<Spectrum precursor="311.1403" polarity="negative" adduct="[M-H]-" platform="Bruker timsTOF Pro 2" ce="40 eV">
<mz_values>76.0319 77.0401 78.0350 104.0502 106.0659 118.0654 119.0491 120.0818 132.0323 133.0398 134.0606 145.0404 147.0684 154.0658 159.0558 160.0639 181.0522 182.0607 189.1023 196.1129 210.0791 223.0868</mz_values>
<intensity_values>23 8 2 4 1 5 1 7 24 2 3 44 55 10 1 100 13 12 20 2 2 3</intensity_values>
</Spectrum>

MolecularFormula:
C18H20N2O3
Putative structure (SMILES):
C(C)N(C(=O)c1cccc(C(=O)O)c1)C(CC)c1ccncc1
